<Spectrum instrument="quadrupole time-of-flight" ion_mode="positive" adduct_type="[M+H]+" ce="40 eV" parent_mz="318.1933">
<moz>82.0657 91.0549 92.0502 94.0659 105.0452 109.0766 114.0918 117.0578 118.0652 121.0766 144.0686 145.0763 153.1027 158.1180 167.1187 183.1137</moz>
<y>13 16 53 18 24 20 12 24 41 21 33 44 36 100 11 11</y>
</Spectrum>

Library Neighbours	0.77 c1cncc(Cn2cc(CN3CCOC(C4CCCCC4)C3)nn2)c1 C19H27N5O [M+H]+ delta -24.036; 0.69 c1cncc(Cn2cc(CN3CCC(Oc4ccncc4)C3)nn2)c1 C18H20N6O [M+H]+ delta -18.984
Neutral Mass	317.1852
Formula	C16H23N5O2
Fragments	158.1180 C8H16NO2+; 114.0918 C6H12NO+; 94.0659 C6H8N+; 92.0502 C6H6N+; 82.0657 C5H8N+
Smiles	COCC1CC(OC)CN1Cc1cn(Cc2cccnc2)nn1
